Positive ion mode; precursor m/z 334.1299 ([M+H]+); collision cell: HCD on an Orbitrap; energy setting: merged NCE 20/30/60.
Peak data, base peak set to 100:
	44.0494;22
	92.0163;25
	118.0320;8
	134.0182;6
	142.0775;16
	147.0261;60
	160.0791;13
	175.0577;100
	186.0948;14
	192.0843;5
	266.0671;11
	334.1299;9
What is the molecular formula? C18H23NOS2. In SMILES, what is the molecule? CC(Cc1csc2ccccc12)NC(=O)CSC1CCCC1.
